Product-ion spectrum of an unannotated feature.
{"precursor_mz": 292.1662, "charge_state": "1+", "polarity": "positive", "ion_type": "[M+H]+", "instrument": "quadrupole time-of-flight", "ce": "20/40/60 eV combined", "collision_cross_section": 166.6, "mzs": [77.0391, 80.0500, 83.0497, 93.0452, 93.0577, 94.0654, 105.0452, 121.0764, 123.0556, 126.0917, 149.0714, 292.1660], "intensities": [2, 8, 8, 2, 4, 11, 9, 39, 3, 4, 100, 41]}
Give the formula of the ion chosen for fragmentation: C15H22N3O3+. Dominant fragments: 149.0714 C8H9N2O+, 121.0764 C7H9N2+, 94.0654 C6H8N+. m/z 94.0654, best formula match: C6H8N+. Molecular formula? C15H21N3O3. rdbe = 7. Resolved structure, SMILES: Cn1ncc(C(=O)N2CCOC3(CCOC3)C2)c1C1CC1.
